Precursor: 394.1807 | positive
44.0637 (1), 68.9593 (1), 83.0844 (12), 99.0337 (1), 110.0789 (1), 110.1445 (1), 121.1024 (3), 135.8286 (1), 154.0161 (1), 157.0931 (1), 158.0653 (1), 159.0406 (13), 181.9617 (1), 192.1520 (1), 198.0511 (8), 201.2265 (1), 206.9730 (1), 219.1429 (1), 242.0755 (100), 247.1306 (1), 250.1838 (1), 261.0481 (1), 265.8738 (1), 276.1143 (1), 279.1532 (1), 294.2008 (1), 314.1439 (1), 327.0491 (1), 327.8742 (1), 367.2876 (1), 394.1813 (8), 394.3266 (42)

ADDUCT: [M+H]+
FORMULA: C19H25ClFN5O
SMILES: CC(c1nnnn1C1CCCCC1)N1CCOC(c2ccc(F)c(Cl)c2)C1
INSTRUMENT: Bruker timsTOF Pro 2
COLLISION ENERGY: 20/40/60 eV combined
CCS: 215.6
